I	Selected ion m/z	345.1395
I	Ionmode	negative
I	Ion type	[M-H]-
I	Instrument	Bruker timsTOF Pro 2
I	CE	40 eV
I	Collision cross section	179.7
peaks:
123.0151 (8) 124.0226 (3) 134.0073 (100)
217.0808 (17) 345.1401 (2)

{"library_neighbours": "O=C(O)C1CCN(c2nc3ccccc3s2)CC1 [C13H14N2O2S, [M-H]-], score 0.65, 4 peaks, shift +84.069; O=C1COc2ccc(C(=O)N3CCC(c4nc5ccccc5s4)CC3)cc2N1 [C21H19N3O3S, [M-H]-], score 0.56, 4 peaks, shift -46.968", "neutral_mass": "346.1463", "formula": "C17H22N4O2S", "smiles": "CC(=O)NCCNC(=O)N1CCCCC1c1nc2ccccc2s1"}
